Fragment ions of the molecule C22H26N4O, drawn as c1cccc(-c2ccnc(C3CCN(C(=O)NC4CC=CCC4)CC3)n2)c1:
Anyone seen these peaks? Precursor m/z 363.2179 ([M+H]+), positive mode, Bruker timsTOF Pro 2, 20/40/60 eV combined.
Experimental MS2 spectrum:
strong (>30%): 223.124 240.150 266.130
medium (5-30%): 194.085 195.092 197.108 207.092 208.100 221.108 238.134 363.219
weak (<5%): 103.055
Ion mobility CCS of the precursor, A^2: 192.1
